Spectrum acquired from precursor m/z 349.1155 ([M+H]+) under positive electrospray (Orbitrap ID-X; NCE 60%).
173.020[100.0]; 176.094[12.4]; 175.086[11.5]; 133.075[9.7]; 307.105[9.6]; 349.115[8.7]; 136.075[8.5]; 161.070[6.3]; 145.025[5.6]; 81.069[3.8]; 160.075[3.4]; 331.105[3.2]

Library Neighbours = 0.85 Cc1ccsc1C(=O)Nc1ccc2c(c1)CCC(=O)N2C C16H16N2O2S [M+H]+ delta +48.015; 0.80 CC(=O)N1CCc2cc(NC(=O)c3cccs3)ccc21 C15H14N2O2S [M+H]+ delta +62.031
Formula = C18H15F3N2O2
Fragments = 176.094 C10H12N2O+, 175.086 C10H11N2O+, 173.020 C8H4F3O+
Name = N-(1-methyl-2-oxo-1,2,3,4-tetrahydroquinolin-6-yl)-4-(trifluoromethyl)benzamide
Smiles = CN1C(=O)CCc2cc(NC(=O)c3ccc(C(F)(F)F)cc3)ccc21
